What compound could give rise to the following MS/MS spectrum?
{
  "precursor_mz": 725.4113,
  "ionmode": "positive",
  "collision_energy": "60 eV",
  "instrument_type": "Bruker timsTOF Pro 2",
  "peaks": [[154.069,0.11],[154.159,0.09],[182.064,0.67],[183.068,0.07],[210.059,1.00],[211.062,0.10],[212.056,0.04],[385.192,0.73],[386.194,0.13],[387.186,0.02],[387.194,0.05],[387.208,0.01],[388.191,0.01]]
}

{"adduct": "[2M+H]+", "neutral_mass": "362.2028", "formula": "C20H30N2O2S", "groups": "amide; thiazole", "smiles": "CC1CCC(N(C(=O)Cn2c3c(sc2=O)CCCCC3)C2CC2)CC1"}
